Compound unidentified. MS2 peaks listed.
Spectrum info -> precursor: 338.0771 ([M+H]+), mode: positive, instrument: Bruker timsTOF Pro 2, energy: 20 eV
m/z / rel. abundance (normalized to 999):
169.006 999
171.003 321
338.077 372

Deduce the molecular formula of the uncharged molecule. C14H15ClF3NO3
Structure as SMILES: COc1cc(Cl)ccc1C(=O)N1CCCC(O)(C(F)(F)F)C1
What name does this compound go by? 1-(4-chloro-2-methoxybenzoyl)-3-(trifluoromethyl)piperidin-3-ol
